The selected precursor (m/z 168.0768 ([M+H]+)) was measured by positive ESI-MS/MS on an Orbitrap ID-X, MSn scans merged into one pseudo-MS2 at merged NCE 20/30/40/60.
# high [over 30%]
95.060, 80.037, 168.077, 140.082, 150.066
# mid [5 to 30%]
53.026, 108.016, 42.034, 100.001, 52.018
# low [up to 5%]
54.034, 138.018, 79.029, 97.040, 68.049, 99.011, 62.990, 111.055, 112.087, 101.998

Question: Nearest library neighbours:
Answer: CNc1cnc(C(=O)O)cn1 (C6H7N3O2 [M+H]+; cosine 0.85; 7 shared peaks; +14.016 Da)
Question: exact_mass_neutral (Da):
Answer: 167.0695
Question: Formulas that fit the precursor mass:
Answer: C7H9N3O2 (+0.3 ppm)
Question: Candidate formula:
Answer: C7H9N3O2
Question: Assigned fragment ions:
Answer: 150.066 C7H8N3O+; 140.082 C6H10N3O+; 80.037 C4H4N2+; 79.029 C4H3N2+; 42.034 C2H4N+
Question: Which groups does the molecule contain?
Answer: carboxylic acid
Question: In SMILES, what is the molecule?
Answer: CN(C)c1cnc(C(=O)O)cn1
